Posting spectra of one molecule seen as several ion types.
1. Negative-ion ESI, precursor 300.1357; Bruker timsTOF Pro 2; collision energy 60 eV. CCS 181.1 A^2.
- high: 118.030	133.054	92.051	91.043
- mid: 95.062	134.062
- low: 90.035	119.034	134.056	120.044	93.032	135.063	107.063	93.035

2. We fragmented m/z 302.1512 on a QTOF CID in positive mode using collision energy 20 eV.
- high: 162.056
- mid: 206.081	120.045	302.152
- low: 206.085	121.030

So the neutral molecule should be 301.1430 from 300.1357 as [M-H]-; 301.1439 from 302.1512 as [M+H]+.
Formula: C16H19N3O3
Fragments: from the [M-H]- precursor, 133.054 C8H7NO-; 118.030 C7H4NO-; 95.062 C5H7N2-; 92.051 C6H6N-; 91.043 C6H5N-
Smiles: CC(=O)Nc1ccc(C(=O)OCCn2nc(C)cc2C)cc1
